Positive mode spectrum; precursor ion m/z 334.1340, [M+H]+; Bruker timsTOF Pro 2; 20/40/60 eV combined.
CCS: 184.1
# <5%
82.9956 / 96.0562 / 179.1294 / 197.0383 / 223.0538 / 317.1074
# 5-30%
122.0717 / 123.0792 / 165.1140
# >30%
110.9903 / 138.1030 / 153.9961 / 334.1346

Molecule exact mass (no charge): 333.1259. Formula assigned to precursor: C15H20N5O2S+. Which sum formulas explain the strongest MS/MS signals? 153.9961 C6H4NO2S+; 138.1030 C7H12N3+; 110.9903 C5H3OS+. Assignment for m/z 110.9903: C5H3OS+. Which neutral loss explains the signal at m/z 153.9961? C9H16N4. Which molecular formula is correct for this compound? C15H19N5O2S. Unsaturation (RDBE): 9. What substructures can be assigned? amide, thiophene. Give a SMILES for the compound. CC(C)c1nnc2n1CCN(C(=O)c1ccc(C(N)=O)s1)C2C.
